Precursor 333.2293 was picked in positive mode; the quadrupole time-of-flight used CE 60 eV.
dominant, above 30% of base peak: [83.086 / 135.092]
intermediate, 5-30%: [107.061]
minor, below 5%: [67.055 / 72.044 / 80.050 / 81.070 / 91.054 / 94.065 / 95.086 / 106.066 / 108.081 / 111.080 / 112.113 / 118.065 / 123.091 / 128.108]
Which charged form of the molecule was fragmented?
[M+H]+
Monoisotopic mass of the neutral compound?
332.2212
What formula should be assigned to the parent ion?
C18H29N4O2+
Determine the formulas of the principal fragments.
135.092 C8H11N2+; 107.061 C6H7N2+; 83.086 C6H11+
Ion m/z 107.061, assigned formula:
C6H7N2+
How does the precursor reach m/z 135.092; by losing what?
C10H18N2O2
Assigned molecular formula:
C18H28N4O2
Determine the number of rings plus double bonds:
7
Functional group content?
amide, pyrazole
SMILES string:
O=C(CCNC(=O)C1CCCCC1)NCc1[nH]nc2c1CCCC2
